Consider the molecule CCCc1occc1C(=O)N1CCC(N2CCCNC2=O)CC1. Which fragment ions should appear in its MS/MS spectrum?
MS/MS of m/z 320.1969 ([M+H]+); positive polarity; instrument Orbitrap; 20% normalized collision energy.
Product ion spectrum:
data <- data.frame(mz = c(82.065, 91.054, 101.071, 134.060, 137.060, 166.134, 194.073, 210.124, 220.134, 320.197),
  i = c(3, 3, 2, 4, 100, 50, 16, 22, 14, 47))
